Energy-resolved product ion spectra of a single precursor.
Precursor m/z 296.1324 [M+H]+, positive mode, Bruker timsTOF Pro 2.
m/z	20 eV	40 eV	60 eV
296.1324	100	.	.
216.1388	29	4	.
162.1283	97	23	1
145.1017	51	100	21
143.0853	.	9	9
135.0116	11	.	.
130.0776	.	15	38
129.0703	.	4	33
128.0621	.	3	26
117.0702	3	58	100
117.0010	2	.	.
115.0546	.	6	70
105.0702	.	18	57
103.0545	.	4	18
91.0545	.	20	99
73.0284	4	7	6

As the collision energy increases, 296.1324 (C15H22NO3S+) gives way to 117.0702 (C9H9+) as the dominant ion.
- State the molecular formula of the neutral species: C15H21NO3S
- Putative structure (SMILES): c12ccccc1CCN(C(=O)CCS(C)(=O)=O)C2CC
